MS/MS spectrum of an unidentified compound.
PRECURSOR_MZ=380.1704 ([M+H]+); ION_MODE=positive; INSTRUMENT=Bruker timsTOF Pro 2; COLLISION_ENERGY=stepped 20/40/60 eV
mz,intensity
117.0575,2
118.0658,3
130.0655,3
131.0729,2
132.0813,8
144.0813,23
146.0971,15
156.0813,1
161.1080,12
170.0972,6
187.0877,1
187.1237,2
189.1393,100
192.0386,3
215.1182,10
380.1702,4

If [M+H]+ is correct, the neutral compound is 380.1704 - 1.0073 = 379.1631 Da.
Q: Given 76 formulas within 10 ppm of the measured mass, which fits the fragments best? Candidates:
C18H20F3N5O +3.0 ppm, 100%
C20H21N5O3 -3.5 ppm, 100%
C16H25N7S2 +4.8 ppm, 100%
The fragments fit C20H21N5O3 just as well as C18H20F3N5O, but the true formula is C18H20F3N5O (+3.0 ppm, RDBE 10).
Fragments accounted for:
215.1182 C13H15N2O+, loss of C5H6F3N3
144.0813 C10H10N+, loss of C8H11F3N4O
132.0813 C9H10N+, loss of C9H11F3N4O
Suggested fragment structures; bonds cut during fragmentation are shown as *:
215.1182 *C(=O)N1CCCN2c3ccccc3CC2C1
On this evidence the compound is N-[1-(2,2,2-trifluoroethyl)-1H-pyrazol-4-yl]-1H,2H,3H,4H,5H,11H,11aH-[1,4]diazepino[1,2-a]indole-2-carboxamide (C18H20F3N5O), SMILES C12Cc3ccccc3N1CCCN(C(=O)Nc1cnn(CC(F)(F)F)c1)C2.
